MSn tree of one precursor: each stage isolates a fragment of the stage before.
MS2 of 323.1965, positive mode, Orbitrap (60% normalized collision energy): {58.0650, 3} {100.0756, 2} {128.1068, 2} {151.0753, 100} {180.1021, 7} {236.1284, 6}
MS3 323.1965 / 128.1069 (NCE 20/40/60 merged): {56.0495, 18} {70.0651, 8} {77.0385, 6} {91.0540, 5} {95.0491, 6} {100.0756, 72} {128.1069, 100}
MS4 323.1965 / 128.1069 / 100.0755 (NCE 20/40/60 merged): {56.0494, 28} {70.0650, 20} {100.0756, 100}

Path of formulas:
C17H27N2O4+, minus C10H13NO3 gives C7H14NO+, minus C2H4 gives C5H10NO+
Which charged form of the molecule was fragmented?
[M+H]+
Anyone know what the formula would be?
C17H26N2O4
Compound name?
2-(3,4-dimethoxyphenyl)-N-[3-(4-morpholinyl)propyl]acetamide
Deduced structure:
COc1ccc(CC(=O)NCCCN2CCOCC2)cc1OC
